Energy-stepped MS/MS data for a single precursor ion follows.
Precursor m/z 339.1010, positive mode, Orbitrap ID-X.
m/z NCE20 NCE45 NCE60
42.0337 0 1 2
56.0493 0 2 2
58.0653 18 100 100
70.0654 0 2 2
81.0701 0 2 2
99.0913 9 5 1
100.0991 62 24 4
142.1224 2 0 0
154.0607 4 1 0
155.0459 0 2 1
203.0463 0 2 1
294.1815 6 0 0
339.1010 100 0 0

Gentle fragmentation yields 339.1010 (C15H19N2O5S+) as the main ion, while stronger fragmentation makes 58.0653 (C3H8N+) the main ion.
1. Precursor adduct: [M+H]+
2. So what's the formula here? C15H18N2O5S
3. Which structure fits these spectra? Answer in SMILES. Cc1c(C(=O)O)oc2ccc(S(=O)(=O)N3CCN(C)CC3)cc12
